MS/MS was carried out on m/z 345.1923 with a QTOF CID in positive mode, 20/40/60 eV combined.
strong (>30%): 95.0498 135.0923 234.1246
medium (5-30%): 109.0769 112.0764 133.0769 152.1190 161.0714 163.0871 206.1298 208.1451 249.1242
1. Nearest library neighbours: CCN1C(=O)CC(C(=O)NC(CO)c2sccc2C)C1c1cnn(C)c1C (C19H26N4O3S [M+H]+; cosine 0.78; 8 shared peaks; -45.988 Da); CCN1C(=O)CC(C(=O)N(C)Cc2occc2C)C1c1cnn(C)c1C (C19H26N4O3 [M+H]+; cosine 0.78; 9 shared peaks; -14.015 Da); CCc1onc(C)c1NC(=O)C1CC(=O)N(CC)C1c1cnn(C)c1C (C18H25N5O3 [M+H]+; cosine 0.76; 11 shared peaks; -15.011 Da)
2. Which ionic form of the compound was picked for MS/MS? [M+H]+
3. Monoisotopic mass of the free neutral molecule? 344.1848
4. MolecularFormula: C18H24N4O3
5. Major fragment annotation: 249.1242 C13H17N2O3+; 234.1246 C12H16N3O2+; 208.1451 C11H18N3O+; 206.1298 C11H16N3O+; 163.0871 C9H11N2O+; 161.0714 C9H9N2O+; 135.0923 C8H11N2+; 95.0498 C6H7O+
6. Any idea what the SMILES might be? CCN1C(=O)CC(C(=O)NCc2occc2C)C1c1cnn(C)c1C
